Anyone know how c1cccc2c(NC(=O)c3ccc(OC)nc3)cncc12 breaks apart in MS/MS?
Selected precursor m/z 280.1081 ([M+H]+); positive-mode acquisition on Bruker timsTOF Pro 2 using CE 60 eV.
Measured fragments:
136.0398 (58) [C7H6NO2+]
128.0496 (19) [C9H6N+]
117.0576 (54)
108.0448 (77) [C6H6NO+]
95.0128 (100)
93.0210 (84) [C5H3NO+]
91.0545 (15)
80.0496 (24) [C5H6N+]
